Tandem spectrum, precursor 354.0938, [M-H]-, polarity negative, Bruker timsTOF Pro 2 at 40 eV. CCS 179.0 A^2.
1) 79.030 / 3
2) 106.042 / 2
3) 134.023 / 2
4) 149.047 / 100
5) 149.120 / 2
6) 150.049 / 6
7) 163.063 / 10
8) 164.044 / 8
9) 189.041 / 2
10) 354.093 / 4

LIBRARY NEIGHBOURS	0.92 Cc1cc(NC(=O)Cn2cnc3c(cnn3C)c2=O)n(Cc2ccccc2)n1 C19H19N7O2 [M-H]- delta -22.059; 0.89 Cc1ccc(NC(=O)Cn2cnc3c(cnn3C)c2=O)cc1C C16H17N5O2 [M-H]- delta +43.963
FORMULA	C13H12F3N7O2
FRAGMENTS	164.044 C5H5F3N3-, 163.063 C7H7N4O-, 149.047 C6H5N4O-
GROUPS	amide; pyrazole; pyrimidine; trifluoromethyl
SMILES	Cn1nc(C(F)(F)F)cc1NC(=O)Cn1cnc2c(cnn2C)c1=O
